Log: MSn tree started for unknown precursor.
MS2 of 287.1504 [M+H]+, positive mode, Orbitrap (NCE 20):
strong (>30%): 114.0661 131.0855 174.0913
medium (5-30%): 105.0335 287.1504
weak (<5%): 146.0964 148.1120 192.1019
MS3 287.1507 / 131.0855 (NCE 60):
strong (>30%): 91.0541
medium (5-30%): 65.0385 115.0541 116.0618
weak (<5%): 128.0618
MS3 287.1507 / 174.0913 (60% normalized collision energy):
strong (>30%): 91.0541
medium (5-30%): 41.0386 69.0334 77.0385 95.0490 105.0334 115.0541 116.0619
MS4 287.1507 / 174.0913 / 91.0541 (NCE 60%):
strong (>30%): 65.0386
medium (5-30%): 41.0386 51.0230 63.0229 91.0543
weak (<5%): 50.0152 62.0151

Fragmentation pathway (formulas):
C15H19N4O2+, minus C5H8N4O2 gives C10H11+
C15H19N4O2+, minus C4H7N3O gives C11H12NO+, minus C4H5NO gives C7H7+
Question: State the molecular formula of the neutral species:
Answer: C15H18N4O2
Question: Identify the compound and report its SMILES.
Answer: Cc1nc(CNC(=O)N2CCCC2c2ccccc2)no1
